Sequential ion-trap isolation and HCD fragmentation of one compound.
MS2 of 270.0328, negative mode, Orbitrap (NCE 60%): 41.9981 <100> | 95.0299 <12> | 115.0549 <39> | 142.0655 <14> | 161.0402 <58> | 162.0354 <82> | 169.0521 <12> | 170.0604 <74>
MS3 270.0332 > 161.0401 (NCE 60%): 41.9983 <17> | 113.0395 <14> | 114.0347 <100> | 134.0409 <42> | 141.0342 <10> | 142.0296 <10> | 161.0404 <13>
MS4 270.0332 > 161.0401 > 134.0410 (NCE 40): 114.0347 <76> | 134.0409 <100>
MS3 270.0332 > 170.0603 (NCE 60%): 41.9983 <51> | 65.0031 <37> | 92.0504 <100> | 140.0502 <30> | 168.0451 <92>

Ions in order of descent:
C12H10ClFNO3- -(C2H4ClNO2)-> C10H6FO-
C12H10ClFNO3- -(CH2ClFO2)-> C11H8NO-
adduct: [M-H]-
formula: C12H11ClFNO3
smiles: O=C(O)C1CCCN1C(=O)c1cccc(F)c1Cl
